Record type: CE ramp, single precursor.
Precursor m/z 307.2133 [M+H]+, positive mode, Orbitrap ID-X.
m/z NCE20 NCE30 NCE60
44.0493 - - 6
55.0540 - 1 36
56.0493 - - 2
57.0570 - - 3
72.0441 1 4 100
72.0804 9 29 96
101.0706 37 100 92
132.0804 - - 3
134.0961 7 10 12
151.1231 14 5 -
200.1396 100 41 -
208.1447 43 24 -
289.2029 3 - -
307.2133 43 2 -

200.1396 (C9H18N3O2+) rules the low-energy spectrum, and 72.0441 (C3H6NO+) rules the high-energy one.
Q: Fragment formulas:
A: 208.1447 C11H18N3O+, 200.1396 C9H18N3O2+, 151.1231 C9H15N2+, 134.0961 C9H12N+, 101.0706 C4H9N2O+, 72.0804 C4H10N+, 72.0441 C3H6NO+, 55.0540 C4H7+
Q: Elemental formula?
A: C16H26N4O2
Q: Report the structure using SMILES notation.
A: CC(C)C(N)C(=O)NCC(=O)NCCN(C)c1ccccc1
